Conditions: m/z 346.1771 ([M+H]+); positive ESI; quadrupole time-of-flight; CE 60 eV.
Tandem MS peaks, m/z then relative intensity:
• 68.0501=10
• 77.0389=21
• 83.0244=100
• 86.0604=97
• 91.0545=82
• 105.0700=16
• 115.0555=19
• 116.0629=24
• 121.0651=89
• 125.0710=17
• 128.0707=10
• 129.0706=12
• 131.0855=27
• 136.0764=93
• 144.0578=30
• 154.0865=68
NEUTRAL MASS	345.1689
DIAGNOSTIC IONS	77.0389 = phenyl
FORMULA	C18H23N3O4
RDBE	9
GROUPS	amide; alcohol; benzene ring; pyrrolidine
SMILES	Cc1noc(C2CC(O)CN2C(=O)CCCOc2ccccc2C)n1
